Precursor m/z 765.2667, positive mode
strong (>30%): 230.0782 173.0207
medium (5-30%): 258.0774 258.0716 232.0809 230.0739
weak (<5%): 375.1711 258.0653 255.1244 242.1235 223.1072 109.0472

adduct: [2M+H]+
neutral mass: 382.1304
formula: C19H18F4N2O2
fragments: 230.0782 C11H11F3NO+; 173.0207 C8H4F3O+
smiles: CCN(CC(=O)NCc1ccc(F)cc1)C(=O)c1ccccc1C(F)(F)F
instrument: Bruker timsTOF Pro 2
collision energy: 60 eV
